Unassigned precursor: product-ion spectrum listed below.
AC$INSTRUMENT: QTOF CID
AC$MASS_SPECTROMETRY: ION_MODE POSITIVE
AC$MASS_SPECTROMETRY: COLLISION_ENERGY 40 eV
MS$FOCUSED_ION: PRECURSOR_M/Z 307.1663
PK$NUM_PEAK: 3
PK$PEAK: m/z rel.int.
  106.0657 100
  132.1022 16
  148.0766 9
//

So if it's [M+H]+, the molecule itself is 307.1663 - 1.0073 = 306.1590 Da.
Q: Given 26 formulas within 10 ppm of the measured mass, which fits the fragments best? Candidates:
C9H22N8O2S +1.2 ppm, 93%
C16H22N2O4 +3.5 ppm, 100%
C14H19FN6O -4.6 ppm, 100%
Candidate C16H22N2O4 preferred (+3.5 ppm, RDBE 7); candidates such as C14H19FN6O achieve the same coverage only with more heteroatom kinds.
Proposed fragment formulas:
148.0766 C9H10NO+, loss of C7H13NO3
132.1022 C6H14NO2+, loss of C10H9NO2
106.0657 C7H8N+, loss of C9H15NO4
Verdict: CC(=O)Nc1ccc(CC(=O)N(CC)CC(=O)OCC)cc1 (formula C16H22N2O4).
